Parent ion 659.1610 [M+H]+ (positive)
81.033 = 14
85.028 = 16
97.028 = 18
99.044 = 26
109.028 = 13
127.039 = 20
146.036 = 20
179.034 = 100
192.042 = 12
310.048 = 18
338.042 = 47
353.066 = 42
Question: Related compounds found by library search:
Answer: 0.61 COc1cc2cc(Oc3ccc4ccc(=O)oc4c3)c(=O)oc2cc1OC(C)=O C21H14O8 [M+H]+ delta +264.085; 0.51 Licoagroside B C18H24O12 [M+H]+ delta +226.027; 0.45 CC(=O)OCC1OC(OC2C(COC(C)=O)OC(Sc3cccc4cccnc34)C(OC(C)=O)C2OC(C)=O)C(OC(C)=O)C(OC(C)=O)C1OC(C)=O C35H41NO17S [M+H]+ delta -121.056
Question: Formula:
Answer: C31H30O16
Question: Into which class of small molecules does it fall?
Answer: Coumarins and derivatives / Coumarin glycosides
Question: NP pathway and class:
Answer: Shikimates and Phenylpropanoids / Coumarins
Question: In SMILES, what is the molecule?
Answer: COc1cc2cc(Oc3ccc4ccc(=O)oc4c3)c(=O)oc2cc1OC1OC(COC(=O)CC(C)(O)CC(=O)O)C(O)C(O)C1O
Question: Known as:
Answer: HY-N8128
Question: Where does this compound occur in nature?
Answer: Wikstroemia retusa, Wikstroemia canescens, Ruta corsica and others
Question: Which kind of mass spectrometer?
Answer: Orbitrap ID-X
Question: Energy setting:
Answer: NCE 60%
